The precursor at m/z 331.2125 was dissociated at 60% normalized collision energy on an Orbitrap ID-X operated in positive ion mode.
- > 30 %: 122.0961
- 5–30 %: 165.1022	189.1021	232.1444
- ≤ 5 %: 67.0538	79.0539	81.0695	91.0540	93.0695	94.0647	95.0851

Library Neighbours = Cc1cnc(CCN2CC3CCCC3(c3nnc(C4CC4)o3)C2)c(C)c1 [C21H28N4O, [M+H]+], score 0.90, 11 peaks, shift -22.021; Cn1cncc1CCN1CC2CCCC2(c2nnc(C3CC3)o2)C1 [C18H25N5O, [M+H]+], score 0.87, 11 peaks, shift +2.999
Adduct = [M+H]+
Neutral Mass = 330.2056
Formula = C18H26N4O2
Fragments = 232.1444 C13H18N3O+, 189.1021 C11H13N2O+, 122.0961 C8H12N+
Rdbe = 8
Groups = amide, tertiary amine, pyrrolidine
Smiles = O=C(CN1CC2CCCC2(c2nnc(C3CC3)o2)C1)NCC1CC1
